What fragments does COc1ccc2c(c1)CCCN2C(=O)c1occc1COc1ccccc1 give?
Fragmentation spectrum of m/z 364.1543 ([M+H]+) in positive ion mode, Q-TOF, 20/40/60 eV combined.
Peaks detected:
s (over 30%): [214.123,242.118,270.113]
m (5 to 30%): [109.029,143.073,160.076,162.092,171.069,171.105,186.092,198.092,199.100,214.087,227.094,240.102,364.155]
CCS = 189.1
